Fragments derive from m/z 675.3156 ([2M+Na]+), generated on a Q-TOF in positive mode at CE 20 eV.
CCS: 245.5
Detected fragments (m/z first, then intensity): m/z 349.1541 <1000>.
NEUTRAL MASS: 326.1630
FORMULA: C19H22N2O3
